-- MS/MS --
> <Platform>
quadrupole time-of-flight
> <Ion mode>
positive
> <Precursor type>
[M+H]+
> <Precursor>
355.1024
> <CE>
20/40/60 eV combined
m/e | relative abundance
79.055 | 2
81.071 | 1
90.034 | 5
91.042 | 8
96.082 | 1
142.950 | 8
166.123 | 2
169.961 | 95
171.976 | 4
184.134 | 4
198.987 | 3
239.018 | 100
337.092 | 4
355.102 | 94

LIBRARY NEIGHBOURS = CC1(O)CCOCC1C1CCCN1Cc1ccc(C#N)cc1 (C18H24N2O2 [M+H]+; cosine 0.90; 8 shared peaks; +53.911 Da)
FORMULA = C16H23BrN2O2
FRAGMENTS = 239.018 C10H12BrN2+, 184.134 C10H18NO2+, 169.961 C6H5BrN+, 91.042 C6H5N+, 90.034 C6H4N+
SMILES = CC1(O)CCOCC1C1CCCN1Cc1cncc(Br)c1
NAME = 3-{1-[(5-bromopyridin-3-yl)methyl]pyrrolidin-2-yl}-4-methyloxan-4-ol
